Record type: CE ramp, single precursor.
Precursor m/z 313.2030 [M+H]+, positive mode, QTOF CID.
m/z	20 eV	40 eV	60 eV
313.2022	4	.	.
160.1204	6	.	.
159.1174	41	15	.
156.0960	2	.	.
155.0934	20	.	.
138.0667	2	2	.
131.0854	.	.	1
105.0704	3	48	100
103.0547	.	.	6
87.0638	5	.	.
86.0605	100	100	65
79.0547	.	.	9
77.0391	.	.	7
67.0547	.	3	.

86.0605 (C4H8NO+) is most intense at low collision energy but is overtaken by 105.0704 (C8H9+) at high collision energy.
Question: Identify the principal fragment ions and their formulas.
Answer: 159.1174 C12H15+; 155.0934 C6H11N4O+; 105.0704 C8H9+; 86.0605 C4H8NO+
Question: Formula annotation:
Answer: C18H24N4O
Question: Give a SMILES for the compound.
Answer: Cc1cccc(C2(NC(=O)CCCn3cncn3)CCCC2)c1
